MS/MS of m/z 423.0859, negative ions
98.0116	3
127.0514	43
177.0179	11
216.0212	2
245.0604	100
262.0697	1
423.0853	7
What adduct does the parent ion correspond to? [M-H]-. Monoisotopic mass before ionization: 424.0927. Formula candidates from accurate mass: C19H21FN2O4S2 (+1.2 ppm), C14H16F4N6O3S (-2.1 ppm), C18H14FN8O2P (-7.0 ppm), C13H22Cl2N8O2S (-7.5 ppm); 276 CHNOPSFCl formulas within 10 ppm. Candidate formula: C19H21FN2O4S2. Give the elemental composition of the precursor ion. C19H20FN2O4S2-. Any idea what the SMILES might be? CCN(CC(=O)NC1CCS(=O)(=O)C1)C(=O)c1ccc(-c2ccc(F)cc2)s1. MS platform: Bruker timsTOF Pro 2. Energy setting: 20 eV. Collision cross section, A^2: 203.9.
